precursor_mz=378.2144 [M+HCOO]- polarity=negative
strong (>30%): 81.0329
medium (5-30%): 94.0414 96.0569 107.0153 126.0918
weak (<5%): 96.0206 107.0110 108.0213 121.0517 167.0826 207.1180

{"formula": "C17H27N5O2", "fragments": "126.0918 C7H12NO-; 108.0213 C4H2N3O-; 96.0569 C4H6N3-; 94.0414 C4H4N3-; 81.0329 C5H5O-", "name": "N-cyclopentyl-2-(4-{[(hex-5-en-3-yl)carbamoyl]amino}-1H-pyrazol-1-yl)acetamide", "smiles": "C=CCC(CC)NC(=O)Nc1cnn(CC(=O)NC2CCCC2)c1", "instrument": "Bruker timsTOF Pro 2", "collision_energy": "60 eV", "ccs": "197.6"}
